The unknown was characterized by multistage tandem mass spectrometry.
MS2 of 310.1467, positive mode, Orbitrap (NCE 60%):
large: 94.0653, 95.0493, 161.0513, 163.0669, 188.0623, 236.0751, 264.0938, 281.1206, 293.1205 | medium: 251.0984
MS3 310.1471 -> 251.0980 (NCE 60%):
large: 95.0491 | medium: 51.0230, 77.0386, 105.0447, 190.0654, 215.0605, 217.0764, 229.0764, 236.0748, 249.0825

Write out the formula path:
C17H17FN5+ -(CH5N3)-> C16H12FN2+
Adduct: [M+H]+
Formula: C17H16FN5
Smiles: NCc1ccc(Nc2ncc(F)c(Nc3ccccc3)n2)cc1
